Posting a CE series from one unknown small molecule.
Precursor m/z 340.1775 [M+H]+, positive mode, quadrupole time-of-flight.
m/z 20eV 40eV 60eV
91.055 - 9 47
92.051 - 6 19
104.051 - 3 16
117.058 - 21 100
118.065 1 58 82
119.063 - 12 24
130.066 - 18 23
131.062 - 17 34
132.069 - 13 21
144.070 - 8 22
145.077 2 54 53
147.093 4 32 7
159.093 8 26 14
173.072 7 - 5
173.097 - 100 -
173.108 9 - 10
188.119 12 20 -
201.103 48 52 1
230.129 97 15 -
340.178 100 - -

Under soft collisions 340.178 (C18H22N5O2+) leads; under hard collisions 117.058 (C8H7N+) leads.
Q: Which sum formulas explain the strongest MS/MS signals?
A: 230.129 C13H16N3O+; 201.103 C12H13N2O+; 188.119 C11H14N3+; 173.108 C11H13N2+; 159.093 C10H11N2+; 147.093 C9H11N2+; 145.077 C9H9N2+; 144.070 C9H8N2+
Q: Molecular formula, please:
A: C18H21N5O2
Q: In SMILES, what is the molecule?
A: O=C1CC(NCc2nc(C3CC3)no2)C(c2cccnc2)N1C1CC1
